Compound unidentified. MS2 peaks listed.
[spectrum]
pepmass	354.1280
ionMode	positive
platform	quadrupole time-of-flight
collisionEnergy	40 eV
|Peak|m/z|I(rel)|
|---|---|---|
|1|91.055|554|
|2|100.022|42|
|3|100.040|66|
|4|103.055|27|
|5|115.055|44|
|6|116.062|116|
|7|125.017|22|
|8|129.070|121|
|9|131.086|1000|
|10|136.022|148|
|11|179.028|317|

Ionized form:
[M+H]+
Which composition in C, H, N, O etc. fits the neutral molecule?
C19H19N3O2S
Inferred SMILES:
O=C(CCc1nc(-c2cccs2)no1)N1CCC1Cc1ccccc1
